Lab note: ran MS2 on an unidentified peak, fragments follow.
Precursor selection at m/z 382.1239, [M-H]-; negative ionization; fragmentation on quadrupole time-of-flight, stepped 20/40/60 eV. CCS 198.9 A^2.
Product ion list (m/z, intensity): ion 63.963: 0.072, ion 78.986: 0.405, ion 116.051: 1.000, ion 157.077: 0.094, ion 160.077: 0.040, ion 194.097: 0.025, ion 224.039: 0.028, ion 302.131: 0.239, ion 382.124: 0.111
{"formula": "C20H21N3O3S", "smiles": "Cc1cc(C(=O)NCc2ccc(CS(C)(=O)=O)cc2)nn1-c1ccccc1"}
